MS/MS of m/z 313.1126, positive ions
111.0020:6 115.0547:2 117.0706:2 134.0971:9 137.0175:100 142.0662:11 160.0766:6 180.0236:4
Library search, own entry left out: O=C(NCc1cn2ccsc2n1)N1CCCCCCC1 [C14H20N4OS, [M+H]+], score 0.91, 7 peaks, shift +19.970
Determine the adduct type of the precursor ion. [M+H]+
Neutral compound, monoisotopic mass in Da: 312.1045
Top-ranked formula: C16H16N4OS
Give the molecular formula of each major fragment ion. 180.0236 C7H6N3OS+, 160.0766 C10H10NO+, 142.0662 C10H8N+, 137.0175 C6H5N2S+, 134.0971 C9H12N+
Top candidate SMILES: O=C(NCc1cn2ccsc2n1)N1CCc2ccccc2C1
Name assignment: N-({imidazo[2,1-b][1,3]thiazol-6-yl}methyl)-1,2,3,4-tetrahydroisoquinoline-2-carboxamide
Instrument: Bruker timsTOF Pro 2
Which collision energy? 40 eV
CCS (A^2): 176.4
